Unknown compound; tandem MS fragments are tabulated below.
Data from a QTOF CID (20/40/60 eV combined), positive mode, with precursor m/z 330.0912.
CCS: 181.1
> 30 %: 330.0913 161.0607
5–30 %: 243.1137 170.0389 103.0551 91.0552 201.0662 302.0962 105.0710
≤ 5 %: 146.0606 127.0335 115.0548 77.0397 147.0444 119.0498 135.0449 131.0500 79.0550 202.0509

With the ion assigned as [M+H]+, the free molecule has mass 330.0912 - 1.0073 = 329.0839.
Mass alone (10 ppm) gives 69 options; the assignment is C16H15N3O3S, error +1.6 ppm, RDBE 11.
Formulas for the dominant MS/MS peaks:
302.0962 C15H16N3O2S+, loss of carbon monoxide (CO)
170.0389 C6H8N3OS+, loss of C10H8O2
161.0607 C10H9O2+, loss of C6H7N3OS
103.0551 C8H7+, loss of C8H9N3O3S
Bond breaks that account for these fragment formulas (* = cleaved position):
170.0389 *C(=O)Nc1nnc(C(C)C)s1
161.0607 *c1cc(=O)c2cc(C)ccc2o1
Record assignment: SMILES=N(C(=O)c1cc(=O)c2cc(C)ccc2o1)c1nnc(C(C)C)s1; formula=C16H15N3O3S
